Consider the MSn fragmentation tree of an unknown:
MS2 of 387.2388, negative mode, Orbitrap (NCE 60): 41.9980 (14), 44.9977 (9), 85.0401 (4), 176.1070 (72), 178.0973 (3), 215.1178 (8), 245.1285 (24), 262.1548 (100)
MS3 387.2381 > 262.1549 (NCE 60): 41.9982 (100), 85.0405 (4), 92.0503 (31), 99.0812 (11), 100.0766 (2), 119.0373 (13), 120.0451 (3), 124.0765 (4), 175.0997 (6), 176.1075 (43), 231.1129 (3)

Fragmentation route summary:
C21H31N4O3- -(C7H11NO)-> C14H20N3O2-
Which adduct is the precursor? [M-H]-. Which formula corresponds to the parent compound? C21H32N4O3. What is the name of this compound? N-(2-(3-cyclohexylureido)ethyl)-4-pivalamidobenzamide. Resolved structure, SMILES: CC(C)(C)C(=O)Nc1ccc(C(=O)NCCNC(=O)NC2CCCCC2)cc1.
